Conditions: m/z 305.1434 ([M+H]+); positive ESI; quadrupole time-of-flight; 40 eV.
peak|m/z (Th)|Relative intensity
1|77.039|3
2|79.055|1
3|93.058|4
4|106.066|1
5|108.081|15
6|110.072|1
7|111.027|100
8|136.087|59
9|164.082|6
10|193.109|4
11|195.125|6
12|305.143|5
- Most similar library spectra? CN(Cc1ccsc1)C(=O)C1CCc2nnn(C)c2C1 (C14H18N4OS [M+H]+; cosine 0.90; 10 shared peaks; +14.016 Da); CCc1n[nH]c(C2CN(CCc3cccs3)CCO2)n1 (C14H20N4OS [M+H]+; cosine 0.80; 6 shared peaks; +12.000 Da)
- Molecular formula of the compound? C15H20N4OS
- How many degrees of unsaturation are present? 8
- functional_groups: amide; thiophene
- 2D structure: Cc1ccsc1CN(C)C(=O)C1CCc2nnn(C)c2C1
